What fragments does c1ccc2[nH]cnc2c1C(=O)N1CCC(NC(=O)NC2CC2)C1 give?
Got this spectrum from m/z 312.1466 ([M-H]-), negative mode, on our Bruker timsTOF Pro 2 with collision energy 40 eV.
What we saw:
30-100%: [229.110 [C12H13N4O-]]
5-30%: [212.083 [C12H10N3O-], 174.067 [C9H8N3O-], 117.045 [C7H5N2-]]
0-5%: [201.078 [C10H9N4O-]]
